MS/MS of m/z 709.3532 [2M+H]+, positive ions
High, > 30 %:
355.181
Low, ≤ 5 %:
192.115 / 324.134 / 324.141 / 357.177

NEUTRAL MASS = 354.1726
FORMULA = C16H26N4O3S
SMILES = CN1C(=O)CC(CNS(=O)(=O)CC2CCCC2)C1c1nccn1C
INSTRUMENT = Bruker timsTOF Pro 2
COLLISION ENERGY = 40 eV
CCS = 269.4
